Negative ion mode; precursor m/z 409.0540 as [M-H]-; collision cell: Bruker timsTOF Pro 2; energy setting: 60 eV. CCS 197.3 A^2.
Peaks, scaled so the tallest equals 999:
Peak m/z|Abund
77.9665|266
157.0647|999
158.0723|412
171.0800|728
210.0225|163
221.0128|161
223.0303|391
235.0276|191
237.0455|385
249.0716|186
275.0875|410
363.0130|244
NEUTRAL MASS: 410.0616
PRECURSOR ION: C17H15ClFN4O3S-
FRAGMENTS: 237.0455 C9H9N4O2S-, 158.0723 C9H8N3-, 77.9665 NO2S-
FORMULA: C17H16ClFN4O3S
RDBE: 11
GROUPS: aniline nitrogen, sulfonamide, benzene ring, morpholine, imidazole, aryl fluoride, aryl chloride
SMILES: NS(=O)(=O)c1ccc2[nH]c(N3CCOC(c4ccc(F)cc4Cl)C3)nc2c1
